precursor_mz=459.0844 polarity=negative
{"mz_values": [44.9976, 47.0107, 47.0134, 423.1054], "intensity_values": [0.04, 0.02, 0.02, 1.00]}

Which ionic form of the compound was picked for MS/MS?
[M+Cl]-
MONOISOTOPIC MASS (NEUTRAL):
424.1147
Which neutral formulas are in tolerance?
C22H15F3N4O2 (+0.7 ppm), C11H18ClF5N8O2 (-2.7 ppm), C15H12F4N10O (+4.3 ppm); 127 CHNOPSFCl formulas within 5 ppm
Composition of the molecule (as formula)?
C22H15F3N4O2
Fragment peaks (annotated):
423.1054 C22H14F3N4O2-
How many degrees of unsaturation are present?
16
Any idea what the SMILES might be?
Nc1nccc(Oc2ccc3c(C(=O)Nc4cccc(C(F)(F)F)c4)cccc3c2)n1
Which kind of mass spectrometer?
Orbitrap ID-X
Which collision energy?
NCE 20%
